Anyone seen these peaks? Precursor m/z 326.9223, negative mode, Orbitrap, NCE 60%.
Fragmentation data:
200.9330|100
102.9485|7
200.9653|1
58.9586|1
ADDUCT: [M-H]-
NEUTRAL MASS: 327.9299
CANDIDATE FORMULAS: C12H6Cl2N2OS2 (-0.9 ppm), C10H8Cl2FO3PS (+0.9 ppm), C8H3Cl2FN2O7 (-1.7 ppm), C12H2F2O5S2 (-4.9 ppm); 25 CHNOPSFCl formulas within 5 ppm
FORMULA: C12H6Cl2N2OS2
SMILES: c1(Cl)ccc2c(Cl)c(C(=O)Nc3nccs3)sc2c1
